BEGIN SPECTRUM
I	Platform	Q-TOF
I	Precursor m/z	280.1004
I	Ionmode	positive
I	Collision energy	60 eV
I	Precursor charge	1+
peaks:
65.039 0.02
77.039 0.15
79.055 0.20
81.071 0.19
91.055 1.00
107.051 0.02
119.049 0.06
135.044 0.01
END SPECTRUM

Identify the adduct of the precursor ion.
[M+H]+
Main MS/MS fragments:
91.055 C7H7+; 81.071 C6H9+; 79.055 C6H7+
Anyone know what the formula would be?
C14H17NO3S
Rings/DBs:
7
Molecular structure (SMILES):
O=S(=O)(NC1CC2CC2C1)c1cccc2c1OCC2
